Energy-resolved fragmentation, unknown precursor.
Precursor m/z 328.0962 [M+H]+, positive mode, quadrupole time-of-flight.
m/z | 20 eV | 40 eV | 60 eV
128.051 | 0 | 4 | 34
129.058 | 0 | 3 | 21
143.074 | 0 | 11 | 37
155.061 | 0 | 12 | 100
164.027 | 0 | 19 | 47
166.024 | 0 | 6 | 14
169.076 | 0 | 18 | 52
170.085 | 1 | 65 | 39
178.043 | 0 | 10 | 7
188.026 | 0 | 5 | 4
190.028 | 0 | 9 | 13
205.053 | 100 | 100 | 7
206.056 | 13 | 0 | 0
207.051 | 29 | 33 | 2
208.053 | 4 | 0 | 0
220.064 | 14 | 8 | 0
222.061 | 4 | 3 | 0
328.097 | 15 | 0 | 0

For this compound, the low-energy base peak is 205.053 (C11H10ClN2+) and the high-energy base peak is 155.061 (C10H7N2+).
- List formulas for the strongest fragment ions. 220.064 C11H11ClN3+, 205.053 C11H10ClN2+, 170.085 C11H10N2+, 169.076 C11H9N2+, 155.061 C10H7N2+
- MolecularFormula: C16H14ClN5O
- Output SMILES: n1(C)ccc(C(NC(=O)c2ccnnc2)c2ccc(Cl)cc2)n1
